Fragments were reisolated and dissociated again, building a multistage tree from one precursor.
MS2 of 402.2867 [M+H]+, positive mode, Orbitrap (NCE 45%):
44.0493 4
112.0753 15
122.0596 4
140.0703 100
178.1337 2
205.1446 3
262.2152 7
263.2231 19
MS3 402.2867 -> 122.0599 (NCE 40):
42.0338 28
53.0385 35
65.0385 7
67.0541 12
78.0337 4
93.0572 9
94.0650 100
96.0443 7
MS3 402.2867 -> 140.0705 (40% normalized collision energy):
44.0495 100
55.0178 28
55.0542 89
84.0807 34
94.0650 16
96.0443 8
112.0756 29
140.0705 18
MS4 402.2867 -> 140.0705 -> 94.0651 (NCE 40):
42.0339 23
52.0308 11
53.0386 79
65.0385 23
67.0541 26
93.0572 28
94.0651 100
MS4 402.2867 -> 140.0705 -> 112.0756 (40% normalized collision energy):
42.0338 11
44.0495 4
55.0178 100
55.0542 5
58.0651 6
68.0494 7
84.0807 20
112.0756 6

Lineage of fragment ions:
C22H36N5O2+ -(C15H28N4O)-> C7H8NO+
C22H36N5O2+ -(C15H26N4)-> C7H10NO2+ -(CH2O2)-> C6H8N+
C22H36N5O2+ -(C15H26N4)-> C7H10NO2+ -(CO)-> C6H10NO+
What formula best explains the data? C22H35N5O2
In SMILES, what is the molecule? Cc1cc(CN(CC(C)C)C(=O)C2CCN(C)C(=O)C2)nc(N2CCCCC2)n1
